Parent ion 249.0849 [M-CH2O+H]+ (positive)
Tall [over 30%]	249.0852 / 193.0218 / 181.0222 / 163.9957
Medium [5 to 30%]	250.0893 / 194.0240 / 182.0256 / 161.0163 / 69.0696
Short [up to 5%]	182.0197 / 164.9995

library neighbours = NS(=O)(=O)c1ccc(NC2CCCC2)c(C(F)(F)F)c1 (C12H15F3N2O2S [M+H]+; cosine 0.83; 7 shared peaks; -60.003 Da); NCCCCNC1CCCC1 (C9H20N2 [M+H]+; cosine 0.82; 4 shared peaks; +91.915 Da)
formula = C11H13F3N2O3
smiles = O=C(NCC1(CCO)CC1)c1ncoc1C(F)(F)F
instrument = Bruker timsTOF Pro 2
collision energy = 20 eV
ccs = 143.5
